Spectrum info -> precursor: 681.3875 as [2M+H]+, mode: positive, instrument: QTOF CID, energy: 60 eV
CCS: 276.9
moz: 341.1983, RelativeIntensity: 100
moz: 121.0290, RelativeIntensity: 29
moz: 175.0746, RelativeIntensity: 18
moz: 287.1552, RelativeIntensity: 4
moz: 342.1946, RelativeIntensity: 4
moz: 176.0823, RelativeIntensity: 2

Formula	C19H24N4O2
Smiles	CC(C)c1nnc2n1CCN(C(=O)c1ccc(OCC3CC3)cc1)C2
